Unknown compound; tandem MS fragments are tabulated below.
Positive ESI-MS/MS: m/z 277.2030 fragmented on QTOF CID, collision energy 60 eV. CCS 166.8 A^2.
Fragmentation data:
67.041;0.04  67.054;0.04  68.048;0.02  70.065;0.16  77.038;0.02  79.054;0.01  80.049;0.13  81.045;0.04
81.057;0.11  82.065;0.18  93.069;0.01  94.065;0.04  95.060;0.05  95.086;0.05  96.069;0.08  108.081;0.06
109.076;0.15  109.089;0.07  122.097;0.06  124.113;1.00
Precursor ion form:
[M+H]+
Neutral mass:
276.1950
Formula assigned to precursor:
C15H25N4O+
Assign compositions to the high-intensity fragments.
124.113 C8H14N+, 109.089 C7H11N+, 109.076 C6H9N2+, 96.069 C5H8N2+, 82.065 C5H8N+, 81.057 C5H7N+, 80.049 C5H6N+, 70.065 C4H8N+
Calculated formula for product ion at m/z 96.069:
C5H8N2+
What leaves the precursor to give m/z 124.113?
C7H11N3O
What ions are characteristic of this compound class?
70.065 = pyrrolinium (proline/pyrrolidine immonium)
So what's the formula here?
C15H24N4O
rdbe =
6
What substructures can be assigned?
amide, tertiary amine, pyrrolidine, imidazole
Structure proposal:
Cn1ccnc1CCNC(=O)C(C1CC1)N1CCCC1
Structure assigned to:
2-cyclopropyl-N-[2-(1-methyl-1H-imidazol-2-yl)ethyl]-2-(pyrrolidin-1-yl)acetamide
